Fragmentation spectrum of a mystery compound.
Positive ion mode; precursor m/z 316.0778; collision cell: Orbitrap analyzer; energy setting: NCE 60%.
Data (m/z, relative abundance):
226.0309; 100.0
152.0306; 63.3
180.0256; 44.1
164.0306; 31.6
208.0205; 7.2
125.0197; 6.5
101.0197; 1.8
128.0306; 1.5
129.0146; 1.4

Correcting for [M+H]+, the parent compound comes out at 316.0778 - 1.0073 = 315.0705 Da.
Against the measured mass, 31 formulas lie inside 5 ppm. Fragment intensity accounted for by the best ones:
C17H11F2NO3 -0.6 ppm, 100%
C12H12ClF2N5O +2.2 ppm, 100%
C11H12F2N5O2P +2.7 ppm, 100%
C10H11F2N7OS -2.7 ppm, 100%
C14H12F3NO4 -4.2 ppm, 100%
Equally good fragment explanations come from C17H11F2NO3 and C14H12F3NO4. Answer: C17H11F2NO3, with -0.6 ppm error and RDBE 12.
Interpretation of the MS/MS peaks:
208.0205 C10H4F2NO2+, loss of C7H8O
180.0256 C9H4F2NO+, loss of C8H8O2
164.0306 C9H4F2N+, loss of C8H8O3
152.0306 C8H4F2N+, loss of C9H8O3
The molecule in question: 6,7-difluoro-3-(4-methoxybenzoyl)-1,4-dihydroquinolin-4-one (C17H11F2NO3), SMILES COc1ccc(C(=O)c2c[nH]c3cc(F)c(F)cc3c2=O)cc1.
